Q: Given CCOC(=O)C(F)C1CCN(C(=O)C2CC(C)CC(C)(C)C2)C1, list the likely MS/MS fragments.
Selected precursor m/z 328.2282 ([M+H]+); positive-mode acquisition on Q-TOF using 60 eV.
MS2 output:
           mz    height [%]    assignment
-----------------------------------------
       69.071          18.5         C5H9+
       80.050           5.0
       81.071           5.0         C6H9+
       82.066          19.6        C5H8N+
       83.087          44.9        C6H11+
      100.076          19.6      C5H10NO+
      102.072          23.4       C5H9FN+
      108.045           5.2       C6H6NO+
      110.061          23.7
      130.067          27.0      C6H9FNO+
      148.077         100.0    C6H11FNO2+
      176.109          16.5    C8H15FNO2+
